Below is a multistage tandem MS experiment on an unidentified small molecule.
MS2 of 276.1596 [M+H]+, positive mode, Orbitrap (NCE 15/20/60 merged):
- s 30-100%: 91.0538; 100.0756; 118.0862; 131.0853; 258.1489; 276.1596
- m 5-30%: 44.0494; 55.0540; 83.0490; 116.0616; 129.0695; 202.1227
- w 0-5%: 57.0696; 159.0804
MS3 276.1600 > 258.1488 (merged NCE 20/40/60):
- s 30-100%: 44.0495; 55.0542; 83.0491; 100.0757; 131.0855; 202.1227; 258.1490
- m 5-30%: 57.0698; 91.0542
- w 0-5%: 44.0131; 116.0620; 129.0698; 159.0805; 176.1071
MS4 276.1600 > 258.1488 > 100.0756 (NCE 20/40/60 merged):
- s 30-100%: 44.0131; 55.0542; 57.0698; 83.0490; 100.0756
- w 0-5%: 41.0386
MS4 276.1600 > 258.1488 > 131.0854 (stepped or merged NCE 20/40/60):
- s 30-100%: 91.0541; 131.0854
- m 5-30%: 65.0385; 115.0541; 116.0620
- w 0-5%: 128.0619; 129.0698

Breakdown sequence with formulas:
C16H22NO3+ -(H2O)-> C16H20NO2+ -(C11H10O)-> C5H10NO+
C16H22NO3+ -(H2O)-> C16H20NO2+ -(C6H9NO2)-> C10H11+
What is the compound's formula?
C16H21NO3
Connectivity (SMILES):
CC(NC(=O)C1CCc2ccccc2C1)C(C)C(=O)O
